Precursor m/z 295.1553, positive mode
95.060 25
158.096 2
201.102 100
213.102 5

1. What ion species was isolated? [M+H]+
2. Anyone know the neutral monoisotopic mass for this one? 294.1481
3. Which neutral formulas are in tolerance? C17H18N4O (-0.1 ppm), C9H20ClFN8 (-1.1 ppm), C14H27FOS2 (-2.4 ppm), C16H22O5 (+4.4 ppm); 10 CHNOPSFCl formulas within 5 ppm
4. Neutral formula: C17H18N4O
5. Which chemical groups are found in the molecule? lactam, benzene ring, indole, imidazole
6. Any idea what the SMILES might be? Cc1[nH]cnc1CN1CCc2c(c3ccccc3n2C)C1=O
7. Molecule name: alosetron
8. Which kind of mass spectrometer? Orbitrap ID-X
9. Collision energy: NCE 30
